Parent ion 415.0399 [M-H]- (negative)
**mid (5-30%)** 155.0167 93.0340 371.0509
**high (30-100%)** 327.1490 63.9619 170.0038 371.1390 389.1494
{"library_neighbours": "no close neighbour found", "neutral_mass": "416.0485", "candidate_formulas": "C15H17F4O5PS (+0.3 ppm), C16H18Cl2N4O3S (-1.2 ppm), C13H12ClF2N8O2P (-1.4 ppm), C21H17ClO5S (-3.2 ppm); 151 CHNOPSFCl formulas within 5 ppm", "formula": "C21H17ClO5S", "instrument": "Orbitrap ID-X", "collision_energy": "NCE 30%"}
